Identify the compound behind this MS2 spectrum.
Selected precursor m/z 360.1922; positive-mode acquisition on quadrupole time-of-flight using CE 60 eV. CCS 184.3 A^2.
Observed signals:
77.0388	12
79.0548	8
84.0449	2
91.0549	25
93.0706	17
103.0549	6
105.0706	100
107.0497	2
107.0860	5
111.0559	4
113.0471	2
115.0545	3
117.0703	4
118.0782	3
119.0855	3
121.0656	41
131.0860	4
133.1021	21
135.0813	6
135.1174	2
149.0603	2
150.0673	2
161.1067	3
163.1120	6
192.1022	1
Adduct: [M+H]+
Formula: C19H25N3O4
Smiles: Cc1cc(NC(=O)CN(C)C(=O)COc2ccc(C(C)C)c(C)c2)no1
